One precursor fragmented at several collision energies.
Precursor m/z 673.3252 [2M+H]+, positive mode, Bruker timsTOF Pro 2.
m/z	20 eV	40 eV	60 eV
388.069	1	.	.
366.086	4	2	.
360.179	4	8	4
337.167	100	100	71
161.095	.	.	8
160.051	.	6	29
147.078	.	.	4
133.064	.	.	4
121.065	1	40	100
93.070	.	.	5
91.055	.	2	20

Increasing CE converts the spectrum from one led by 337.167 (C19H21N4O2+) to one led by 121.065 (C8H9O+).
Q: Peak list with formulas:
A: 337.167 C19H21N4O2+; 160.051 C8H6N3O+; 121.065 C8H9O+; 91.055 C7H7+
Q: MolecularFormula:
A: C19H20N4O2
Q: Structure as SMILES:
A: COc1ccccc1CN(C(=O)c1cnc2c(c1)ncn2C)C1CC1
